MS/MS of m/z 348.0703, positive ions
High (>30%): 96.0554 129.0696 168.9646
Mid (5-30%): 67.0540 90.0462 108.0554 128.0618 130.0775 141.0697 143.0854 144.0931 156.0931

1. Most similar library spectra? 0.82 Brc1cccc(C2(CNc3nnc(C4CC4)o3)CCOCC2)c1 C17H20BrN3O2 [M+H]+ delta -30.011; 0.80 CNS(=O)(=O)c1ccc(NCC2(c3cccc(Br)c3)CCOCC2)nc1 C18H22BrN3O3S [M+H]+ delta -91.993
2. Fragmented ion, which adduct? [M+H]+
3. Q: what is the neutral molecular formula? C16H18BrN3O
4. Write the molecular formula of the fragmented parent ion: C16H19BrN3O+
5. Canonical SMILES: Brc1cccc(C2(CNc3ncccn3)CCOCC2)c1
6. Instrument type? Orbitrap ID-X
7. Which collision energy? 60% (normalized)
